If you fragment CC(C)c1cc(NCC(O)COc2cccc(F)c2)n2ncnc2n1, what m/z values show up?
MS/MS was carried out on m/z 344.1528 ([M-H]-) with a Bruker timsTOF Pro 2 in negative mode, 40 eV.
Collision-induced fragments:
91.0187,3 <C6H3O->;111.0253,100 <C6H4FO->;134.0726,5;161.0836,5 <C8H9N4->;175.0987,9 <C9H11N4->;176.0945,2 <C8H10N5->;202.1098,54 <C10H12N5->;232.1201,3 <C11H14N5O->
Ion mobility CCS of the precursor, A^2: 188.4
